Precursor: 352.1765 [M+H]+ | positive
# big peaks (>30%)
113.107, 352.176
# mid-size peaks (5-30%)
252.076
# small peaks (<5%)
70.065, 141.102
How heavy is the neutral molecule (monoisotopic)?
351.1695
Which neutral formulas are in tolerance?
C15H26FNO7 (-0.3 ppm), C19H21N5O2 (-0.9 ppm), C16H25ClF3N3 (+0.9 ppm), C10H23FN9O2P (-1.2 ppm); 20 CHNOPSFCl formulas within 5 ppm
Molecular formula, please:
C19H21N5O2
Identify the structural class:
Organoheterocyclic compounds > Benzodiazepines > 1,4-benzodiazepines
Structure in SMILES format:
CN1CCN(CC(=O)N2c3ccccc3C(=O)Nc3cccnc32)CC1
Name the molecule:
pirenzepine
Instrument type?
Orbitrap ID-X
Energy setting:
20% (normalized)
